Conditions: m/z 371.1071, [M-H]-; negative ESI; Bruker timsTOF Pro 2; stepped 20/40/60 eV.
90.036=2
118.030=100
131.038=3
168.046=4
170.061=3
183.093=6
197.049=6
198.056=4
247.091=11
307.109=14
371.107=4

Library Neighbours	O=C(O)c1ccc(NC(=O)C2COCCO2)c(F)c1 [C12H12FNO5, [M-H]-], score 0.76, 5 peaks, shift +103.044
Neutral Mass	372.1144
Formula	C19H20N2O4S
Smiles	CS(=O)C1(CNC(=O)c2ccc(COc3ccccc3C#N)o2)CCC1
